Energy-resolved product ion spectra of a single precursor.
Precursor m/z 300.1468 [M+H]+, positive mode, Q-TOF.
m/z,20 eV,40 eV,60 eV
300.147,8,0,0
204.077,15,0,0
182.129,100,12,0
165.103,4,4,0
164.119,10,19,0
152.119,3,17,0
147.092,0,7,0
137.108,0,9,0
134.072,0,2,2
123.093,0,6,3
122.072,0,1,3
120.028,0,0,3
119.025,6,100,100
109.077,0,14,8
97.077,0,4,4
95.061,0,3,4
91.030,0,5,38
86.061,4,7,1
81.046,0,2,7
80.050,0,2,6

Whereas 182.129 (C9H16N3O+) is the most intense fragment under gentle conditions, 119.025 (C6H3N2O+) prevails under harsh ones.
FORMULA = C15H17N5O2
SMILES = CCn1cc(C2OCCC2NC(=O)c2c[nH]c(C#N)c2)cn1
